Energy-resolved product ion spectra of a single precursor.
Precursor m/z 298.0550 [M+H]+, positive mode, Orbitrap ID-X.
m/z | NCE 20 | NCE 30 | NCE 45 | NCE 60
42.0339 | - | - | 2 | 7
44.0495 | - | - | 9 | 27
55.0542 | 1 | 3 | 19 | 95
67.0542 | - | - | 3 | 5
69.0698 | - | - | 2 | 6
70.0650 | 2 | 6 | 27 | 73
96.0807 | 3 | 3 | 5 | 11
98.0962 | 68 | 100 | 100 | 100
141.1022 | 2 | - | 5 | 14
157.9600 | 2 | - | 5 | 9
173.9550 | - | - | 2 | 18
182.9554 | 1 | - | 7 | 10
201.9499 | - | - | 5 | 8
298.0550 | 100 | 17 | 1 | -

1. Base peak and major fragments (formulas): 182.9554 C6H4BrN2+; 141.1022 C7H13N2O+; 96.0807 C6H10N+; 70.0650 C4H8N+; 55.0542 C4H7+; 44.0495 C2H6N+
2. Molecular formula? C12H16BrN3O
3. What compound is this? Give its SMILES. CN1CCC(NC(=O)c2ncccc2Br)CC1
